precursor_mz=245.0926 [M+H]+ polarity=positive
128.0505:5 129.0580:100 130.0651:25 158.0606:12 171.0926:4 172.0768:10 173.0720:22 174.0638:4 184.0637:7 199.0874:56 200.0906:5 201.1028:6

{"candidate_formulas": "C8H15F3N2OS (-1.6 ppm), C13H12N2O3 (+2.2 ppm), C8H13ClN6O (+5.7 ppm); 21 CHNOPSFCl formulas within 10 ppm", "formula": "C13H12N2O3", "fragments": "199.0874 C12H11N2O+, 184.0637 C11H8N2O+, 173.0720 C10H9N2O+, 158.0606 C10H8NO+, 129.0580 C9H7N+", "smiles": "C(=O)(NC(C)C(=O)O)c1ccc2ncccc2c1", "instrument": "Bruker timsTOF Pro 2", "collision_energy": "40 eV", "ccs": "159.5"}
